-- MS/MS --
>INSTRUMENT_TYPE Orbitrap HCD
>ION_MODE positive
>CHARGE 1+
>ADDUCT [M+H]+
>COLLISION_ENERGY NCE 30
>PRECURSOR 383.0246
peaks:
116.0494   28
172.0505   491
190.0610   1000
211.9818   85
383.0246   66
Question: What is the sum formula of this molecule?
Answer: C16H11BrN6O
Question: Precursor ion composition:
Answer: C16H12BrN6O+
Question: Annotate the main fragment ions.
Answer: 211.9818 C7H7BrN3+; 172.0505 C9H6N3O+
Question: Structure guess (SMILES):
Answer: O=C(Nc1n[nH]c2cc(Br)ccc12)c1cc(-c2cccnc2)n[nH]1
